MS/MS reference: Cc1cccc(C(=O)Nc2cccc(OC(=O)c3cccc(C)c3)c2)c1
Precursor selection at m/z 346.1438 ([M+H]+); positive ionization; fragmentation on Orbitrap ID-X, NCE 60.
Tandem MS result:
[
120.080 ... 32
119.049 ... 999
109.065 ... 262
91.054 ... 341
65.039 ... 31
]
